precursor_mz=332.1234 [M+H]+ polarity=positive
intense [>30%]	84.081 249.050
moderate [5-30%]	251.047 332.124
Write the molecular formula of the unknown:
C17H18FN3OS
Precursor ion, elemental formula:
C17H19FN3OS+
What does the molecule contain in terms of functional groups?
lactam, secondary amine, benzene ring, piperidine, thiazole, aryl fluoride
Please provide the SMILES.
C1CCNC(c2nc(-c3cc4c(cc3F)NC(=O)CC4)cs2)C1
Which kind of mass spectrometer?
Bruker timsTOF Pro 2
CE:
20 eV
Collision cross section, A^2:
184.2
